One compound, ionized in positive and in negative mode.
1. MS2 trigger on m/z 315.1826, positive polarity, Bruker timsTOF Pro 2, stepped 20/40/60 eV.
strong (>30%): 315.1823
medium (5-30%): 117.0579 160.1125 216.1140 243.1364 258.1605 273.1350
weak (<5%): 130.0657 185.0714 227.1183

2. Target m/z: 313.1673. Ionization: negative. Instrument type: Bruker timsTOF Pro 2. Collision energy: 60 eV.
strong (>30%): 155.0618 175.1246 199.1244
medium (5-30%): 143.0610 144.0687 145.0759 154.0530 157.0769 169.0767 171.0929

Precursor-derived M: 314.1753 from 315.1826 as [M+H]+, 314.1746 from 313.1673 as [M-H]-.
{"formula": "C17H22N4O2", "fragments": "from the [M+H]+ precursor, 273.1350 C14H17N4O2+, 216.1140 C12H14N3O+, 160.1125 C11H14N+, 130.0657 C9H8N+, 117.0579 C8H7N+", "smiles": "Cc1ccc(Nc2cc(=O)n(C)c(=O)n2C)cc1N1CCCC1"}
